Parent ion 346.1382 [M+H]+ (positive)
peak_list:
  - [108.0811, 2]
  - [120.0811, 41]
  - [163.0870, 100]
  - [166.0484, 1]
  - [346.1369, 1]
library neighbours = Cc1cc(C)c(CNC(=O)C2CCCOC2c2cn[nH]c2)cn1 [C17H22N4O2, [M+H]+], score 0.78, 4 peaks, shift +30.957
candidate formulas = C10H24FN5O3S2 (+1.3 ppm), C15H18F3N3O3 (+2.6 ppm), C9H19F3N7O2P (+5.6 ppm), C14H20FN3O6 (-7.8 ppm), C13H26F2NO3PS (-8.6 ppm); 67 CHNOPSFCl formulas within 10 ppm
formula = C15H18F3N3O3
precursor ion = C15H19F3N3O3+
fragments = 163.0870 C9H11N2O+; 120.0811 C8H10N+
rdbe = 7
smiles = Cc1cc(C)c(CNC(=O)N2CC(C(=O)O)C(C(F)(F)F)C2)cn1
name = (3S,4S)-1-{[(4,6-dimethylpyridin-3-yl)methyl]carbamoyl}-4-(trifluoromethyl)pyrrolidine-3-carboxylic acid
instrument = Bruker timsTOF Pro 2
collision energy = 40 eV
ccs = 176.8
